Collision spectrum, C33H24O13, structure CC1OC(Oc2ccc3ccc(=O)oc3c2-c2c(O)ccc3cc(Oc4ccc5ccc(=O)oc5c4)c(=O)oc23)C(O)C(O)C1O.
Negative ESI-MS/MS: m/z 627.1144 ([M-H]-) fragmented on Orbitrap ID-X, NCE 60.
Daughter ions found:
59.014 39
71.014 5
73.029 3
85.029 6
133.029 4
145.029 2
161.024 100
220.052 6
247.039 4
375.063 2
391.059 2
393.074 3
